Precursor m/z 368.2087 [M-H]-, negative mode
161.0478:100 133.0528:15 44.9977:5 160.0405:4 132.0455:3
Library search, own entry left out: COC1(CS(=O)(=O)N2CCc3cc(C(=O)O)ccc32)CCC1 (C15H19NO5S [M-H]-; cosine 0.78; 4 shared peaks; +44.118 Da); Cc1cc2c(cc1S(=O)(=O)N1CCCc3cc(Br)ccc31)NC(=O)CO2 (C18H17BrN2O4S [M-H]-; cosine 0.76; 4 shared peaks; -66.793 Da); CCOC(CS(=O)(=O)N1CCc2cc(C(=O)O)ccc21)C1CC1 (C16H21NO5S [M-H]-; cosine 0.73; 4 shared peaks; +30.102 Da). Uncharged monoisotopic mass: 369.2165. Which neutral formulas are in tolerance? C16H32FNO7 (-0.8 ppm), C15H28ClN9 (+1.0 ppm), C20H27N5O2 (-1.4 ppm), C17H36FNO2S2 (-3.2 ppm); 17 CHNOPSFCl formulas within 5 ppm. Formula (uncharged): C20H27N5O2. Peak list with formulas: 160.0405 C9H6NO2-, 132.0455 C8H6NO-. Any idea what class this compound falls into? Organoheterocyclic compounds > Quinolines and derivatives > Quinolones and derivatives. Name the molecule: cilostazol. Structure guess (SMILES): c1cc(OCCCCc2nnnn2C2CCCCC2)cc2c1NC(=O)CC2. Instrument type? Orbitrap ID-X. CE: 60% (normalized).
